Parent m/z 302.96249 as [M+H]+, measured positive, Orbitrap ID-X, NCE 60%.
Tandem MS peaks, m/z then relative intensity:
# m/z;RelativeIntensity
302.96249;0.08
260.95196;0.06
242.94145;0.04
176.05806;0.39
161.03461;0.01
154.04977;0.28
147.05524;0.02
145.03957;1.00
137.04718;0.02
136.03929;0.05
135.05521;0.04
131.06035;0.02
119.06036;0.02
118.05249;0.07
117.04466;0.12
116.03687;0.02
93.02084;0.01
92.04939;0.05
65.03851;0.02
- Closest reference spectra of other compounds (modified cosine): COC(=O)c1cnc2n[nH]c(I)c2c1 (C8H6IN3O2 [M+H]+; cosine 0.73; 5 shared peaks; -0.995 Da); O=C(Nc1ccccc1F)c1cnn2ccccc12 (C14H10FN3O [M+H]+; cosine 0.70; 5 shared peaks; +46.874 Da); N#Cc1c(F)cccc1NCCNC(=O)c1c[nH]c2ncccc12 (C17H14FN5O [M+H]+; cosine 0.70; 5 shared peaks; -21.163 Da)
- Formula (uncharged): C9H7IN2O2
- Which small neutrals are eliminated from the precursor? I (an iodine radical) to 176.05806
- Please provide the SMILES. COC(=O)c1ccc2ncc(I)n2c1
